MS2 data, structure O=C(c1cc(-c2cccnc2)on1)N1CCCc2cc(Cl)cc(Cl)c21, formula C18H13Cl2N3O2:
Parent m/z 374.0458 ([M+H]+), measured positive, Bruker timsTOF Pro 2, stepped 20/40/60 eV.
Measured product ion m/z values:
strong (>30%): 164.0269 165.0345 178.0061 193.0295 199.9670 227.9983 338.0697 374.0464
Collision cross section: 194.6
